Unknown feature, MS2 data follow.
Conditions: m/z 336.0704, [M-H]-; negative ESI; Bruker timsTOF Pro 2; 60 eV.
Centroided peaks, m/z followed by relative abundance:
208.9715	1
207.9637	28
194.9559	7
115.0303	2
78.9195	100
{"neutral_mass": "337.0790", "fragments": "207.9637 C8H5BrN2-; 194.9559 C7H4BrN2-; 78.9195 Br-", "formula": "C15H20BrN3O", "groups": "alcohol; tertiary amine; benzene ring; pyrrolidine; imidazole; aryl bromide", "smiles": "N1(Cc2nc3cc(Br)ccc3[nH]2)CCCC1CC(C)O"}
